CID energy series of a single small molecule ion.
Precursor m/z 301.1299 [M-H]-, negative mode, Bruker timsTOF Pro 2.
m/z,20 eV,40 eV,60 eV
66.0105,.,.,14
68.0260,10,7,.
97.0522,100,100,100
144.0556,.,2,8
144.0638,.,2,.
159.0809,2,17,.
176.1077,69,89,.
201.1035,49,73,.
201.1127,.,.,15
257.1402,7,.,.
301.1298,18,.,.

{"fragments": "201.1127 C11H13N4-; 176.1077 C11H14NO-; 159.0809 C11H11O-; 97.0522 C3H5N4-; 66.0105 C2N3-", "formula": "C15H18N4O3", "smiles": "CC(C)(CC(=O)Nc1ncn(CC(=O)O)n1)c1ccccc1"}
